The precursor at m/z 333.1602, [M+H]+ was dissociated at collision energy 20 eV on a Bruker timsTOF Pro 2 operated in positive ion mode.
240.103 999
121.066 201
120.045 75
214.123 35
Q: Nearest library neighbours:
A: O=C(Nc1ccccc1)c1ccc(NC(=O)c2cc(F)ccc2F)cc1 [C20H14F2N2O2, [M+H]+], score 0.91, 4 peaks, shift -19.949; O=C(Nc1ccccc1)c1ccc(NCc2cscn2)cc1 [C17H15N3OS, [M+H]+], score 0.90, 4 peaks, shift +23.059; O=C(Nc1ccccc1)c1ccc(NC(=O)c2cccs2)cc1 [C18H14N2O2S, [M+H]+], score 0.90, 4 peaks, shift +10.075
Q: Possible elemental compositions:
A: C8H19F3N8O3 (-0.9 ppm), C21H20N2O2 (+1.3 ppm), C15H28ClF3S (-7.0 ppm); 51 CHNOPSFCl formulas within 10 ppm
Q: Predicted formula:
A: C21H20N2O2
Q: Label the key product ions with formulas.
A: 240.103 C15H14NO2+; 121.066 C8H9O+; 120.045 C7H6NO+
Q: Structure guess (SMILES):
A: c1c(CNc2ccccc2C(=O)Nc2ccccc2)cccc1OC
Q: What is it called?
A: 2-{[(3-methoxyphenyl)methyl]amino}-N-phenylbenzamide
